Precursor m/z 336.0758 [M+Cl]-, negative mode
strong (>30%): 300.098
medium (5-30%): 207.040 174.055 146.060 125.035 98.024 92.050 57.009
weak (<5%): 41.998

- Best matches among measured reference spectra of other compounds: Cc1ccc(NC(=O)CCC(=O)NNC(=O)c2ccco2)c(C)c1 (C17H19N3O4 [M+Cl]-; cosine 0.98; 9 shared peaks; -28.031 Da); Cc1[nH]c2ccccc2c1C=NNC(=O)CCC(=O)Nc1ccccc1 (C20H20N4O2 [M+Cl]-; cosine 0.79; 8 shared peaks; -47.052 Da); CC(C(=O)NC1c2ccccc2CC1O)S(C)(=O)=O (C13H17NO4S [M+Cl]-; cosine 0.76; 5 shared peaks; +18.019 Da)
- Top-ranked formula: C15H15N3O4
- What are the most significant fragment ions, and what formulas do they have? 300.098 C15H14N3O4-, 207.040 C9H7N2O4-, 146.060 C9H8NO-, 125.035 C5H5N2O2-, 98.024 C4H4NO2-
- Informative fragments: 41.998 = cyanate
- What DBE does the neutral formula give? 10
- SMILES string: O=C(CCC(=O)Nc1ccccc1)NNC(=O)c1ccco1
- Instrument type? Orbitrap ID-X
- Which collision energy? NCE 15/20/60 merged
